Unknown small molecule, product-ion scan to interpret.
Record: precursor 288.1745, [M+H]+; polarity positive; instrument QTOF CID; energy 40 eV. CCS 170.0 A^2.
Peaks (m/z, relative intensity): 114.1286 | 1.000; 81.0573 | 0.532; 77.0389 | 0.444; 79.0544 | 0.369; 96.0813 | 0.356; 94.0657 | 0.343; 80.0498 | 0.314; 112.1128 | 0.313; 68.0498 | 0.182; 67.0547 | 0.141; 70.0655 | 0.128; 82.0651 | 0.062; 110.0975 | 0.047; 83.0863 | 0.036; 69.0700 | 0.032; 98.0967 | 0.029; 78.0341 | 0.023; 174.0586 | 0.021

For [M+H]+ the neutral molecule weighs 288.1745 - 1.0073 = 287.1672.
12 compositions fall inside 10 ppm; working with C13H25N3O2S (+1.7 ppm; RDBE 3).
The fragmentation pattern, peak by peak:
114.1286 C7H16N+, loss of C6H10N2O2S
96.0813 C6H10N+, loss of C7H16N2O2S
94.0657 C6H8N+, loss of C7H18N2O2S
81.0573 C5H7N+, loss of C8H19N2O2S
80.0498 C5H6N+, loss of C8H20N2O2S
79.0544 C6H7+, loss of C7H19N3O2S
77.0389 C6H5+, loss of C7H21N3O2S
Fragments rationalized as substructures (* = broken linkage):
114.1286 *N1CCC(CC)CC1
96.0813 *C1CC2(C1)CC2N
94.0657 *C1CC2(C1)CC2N
79.0544 *C1CC2(C1)CC2*
This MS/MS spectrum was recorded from CCC1CCN(S(=O)(=O)NC2CC3(C2)CC3N)CC1, which has the formula C13H25N3O2S.
